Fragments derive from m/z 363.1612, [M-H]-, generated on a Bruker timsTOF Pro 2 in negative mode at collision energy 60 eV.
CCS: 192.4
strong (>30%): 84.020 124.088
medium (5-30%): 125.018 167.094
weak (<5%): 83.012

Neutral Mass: 364.1681
Candidate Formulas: C16H24N6O2S (+0.9 ppm), C20H26ClFN2O (-9.0 ppm), C16H29O7P (+9.3 ppm), C21H23F3O2 (+9.5 ppm); 72 CHNOPSFCl formulas within 10 ppm
Formula: C16H24N6O2S
Smiles: Cc1nc(CC(C)C)c(NC(=O)N2CCC(n3cn[nH]c3=O)CC2)s1
